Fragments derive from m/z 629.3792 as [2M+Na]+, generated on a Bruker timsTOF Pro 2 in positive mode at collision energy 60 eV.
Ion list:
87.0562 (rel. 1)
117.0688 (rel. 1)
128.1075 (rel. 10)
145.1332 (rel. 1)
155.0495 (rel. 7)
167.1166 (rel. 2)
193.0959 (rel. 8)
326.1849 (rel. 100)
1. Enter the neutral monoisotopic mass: 303.1947
2. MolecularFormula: C17H25N3O2
3. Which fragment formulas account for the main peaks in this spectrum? 326.1849 C17H25N3NaO2+; 193.0959 C8H14N2NaO2+; 128.1075 C7H14NO+
4. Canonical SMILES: CC(C)(C)C(=O)NCCNC(=O)NC1Cc2ccccc2C1
5. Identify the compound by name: N-(2-{[(2,3-dihydro-1H-inden-2-yl)carbamoyl]amino}ethyl)-2,2-dimethylpropanamide
